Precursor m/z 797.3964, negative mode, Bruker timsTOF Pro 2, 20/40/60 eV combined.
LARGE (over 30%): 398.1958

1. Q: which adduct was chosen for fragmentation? [2M-H]-
2. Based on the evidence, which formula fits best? C19H25N7O3
3. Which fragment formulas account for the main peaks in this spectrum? 398.1958 C19H24N7O3-
4. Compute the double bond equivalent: 11
